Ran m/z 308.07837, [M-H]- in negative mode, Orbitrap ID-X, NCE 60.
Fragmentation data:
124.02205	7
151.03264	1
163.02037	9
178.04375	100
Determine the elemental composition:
C13H13F2N5S
Proposed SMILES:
Cc1sc2ncnc(NCc3nccn3C(F)F)c2c1C
